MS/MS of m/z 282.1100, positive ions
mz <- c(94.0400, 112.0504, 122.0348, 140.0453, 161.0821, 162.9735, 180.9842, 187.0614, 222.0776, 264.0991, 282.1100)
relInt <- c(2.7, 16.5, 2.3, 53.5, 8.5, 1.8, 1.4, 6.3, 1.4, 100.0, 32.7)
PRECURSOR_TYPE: [M+H]+
Formulas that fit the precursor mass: C13H11N7O (+0.8 ppm), C10H12FN7O2 (-3.3 ppm), C12H24ClNS2 (-4.1 ppm), C11H21FNO2PS (+4.5 ppm); 14 CHNOPSFCl formulas within 5 ppm
Which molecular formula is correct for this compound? C13H11N7O
What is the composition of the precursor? C13H12N7O+
Q: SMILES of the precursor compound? Nc1nccnc1C(=O)Nc1ccccc1-c1ncn[nH]1
Which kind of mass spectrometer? Orbitrap ID-X
Which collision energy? NCE 20%
